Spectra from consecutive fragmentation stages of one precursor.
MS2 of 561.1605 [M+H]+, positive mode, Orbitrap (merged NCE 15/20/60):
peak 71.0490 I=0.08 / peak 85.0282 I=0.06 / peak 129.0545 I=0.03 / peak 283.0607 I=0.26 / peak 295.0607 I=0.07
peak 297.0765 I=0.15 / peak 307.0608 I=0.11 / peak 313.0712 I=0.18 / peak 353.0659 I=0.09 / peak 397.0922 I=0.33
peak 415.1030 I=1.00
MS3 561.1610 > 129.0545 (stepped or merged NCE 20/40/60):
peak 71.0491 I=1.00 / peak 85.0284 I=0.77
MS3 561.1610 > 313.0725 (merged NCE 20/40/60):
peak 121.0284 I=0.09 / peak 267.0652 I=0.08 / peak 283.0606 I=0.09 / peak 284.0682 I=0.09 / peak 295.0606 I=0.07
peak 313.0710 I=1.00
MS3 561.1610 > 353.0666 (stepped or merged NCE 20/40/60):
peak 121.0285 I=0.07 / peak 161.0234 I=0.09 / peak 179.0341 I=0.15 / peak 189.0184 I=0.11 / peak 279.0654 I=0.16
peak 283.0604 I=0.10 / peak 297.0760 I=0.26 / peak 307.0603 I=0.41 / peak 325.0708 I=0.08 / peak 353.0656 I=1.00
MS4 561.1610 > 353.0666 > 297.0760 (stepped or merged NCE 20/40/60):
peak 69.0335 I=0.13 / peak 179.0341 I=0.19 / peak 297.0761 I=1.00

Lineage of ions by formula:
C27H29O13+ -(C21H20O10)-> C6H9O3+
C27H29O13+ -(C10H16O7)-> C17H13O6+
C27H29O13+ -(C8H16O6)-> C19H13O7+ -(C2O2)-> C17H13O5+
Q: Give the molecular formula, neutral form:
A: C27H28O13
Q: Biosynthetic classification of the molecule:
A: Shikimates and Phenylpropanoids > Flavonoids
Q: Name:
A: Apimaysin
Q: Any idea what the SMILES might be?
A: CC1OC(c2c(O)cc3oc(-c4ccc(O)cc4)cc(=O)c3c2O)C(OC2OC(C)C(O)C(O)C2O)C(O)C1=O
Q: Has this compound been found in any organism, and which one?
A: Zea mays
